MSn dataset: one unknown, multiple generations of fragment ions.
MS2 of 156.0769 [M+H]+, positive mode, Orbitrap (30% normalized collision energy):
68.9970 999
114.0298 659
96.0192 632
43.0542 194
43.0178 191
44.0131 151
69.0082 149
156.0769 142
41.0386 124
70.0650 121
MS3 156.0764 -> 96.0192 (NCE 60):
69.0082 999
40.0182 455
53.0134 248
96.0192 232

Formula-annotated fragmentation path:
C6H10N3O2+ -(C3H8O)-> C3H2N3O+
{"formula": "C6H9N3O2", "smiles": "C(=O)(O)c1cn(C(C)C)nn1"}
